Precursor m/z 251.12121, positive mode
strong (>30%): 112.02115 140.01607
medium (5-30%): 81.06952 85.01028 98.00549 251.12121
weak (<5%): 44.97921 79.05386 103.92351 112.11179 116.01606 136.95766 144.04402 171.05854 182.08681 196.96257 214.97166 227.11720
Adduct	[M+H-H2O]+
Candidate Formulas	C13H20N2O2S (-0.2 ppm), C21H16 (-2.6 ppm), C10H18F2N2O4 (+3.9 ppm); 9 CHNOPSFCl formulas within 5 ppm
Formula	C13H20N2O2S
Fragments	140.01607 C6H6NOS+, 112.02115 C5H6NS+, 98.00549 C4H4NS+, 81.06952 C6H9+, 79.05386 C6H7+
Smiles	CN(CC1(O)CCCC1)C(=O)CCc1cscn1
Instrument	Orbitrap ID-X
Collision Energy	merged NCE 20/30/60
